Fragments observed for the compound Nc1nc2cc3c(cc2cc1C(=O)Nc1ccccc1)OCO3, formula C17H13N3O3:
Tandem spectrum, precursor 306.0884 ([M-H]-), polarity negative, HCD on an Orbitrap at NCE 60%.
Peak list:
41.998 13 CNO-
92.050 11 C6H6N-
131.037 20
132.045 8
158.047 100 C9H6N2O-
159.055 38 C9H7N2O-
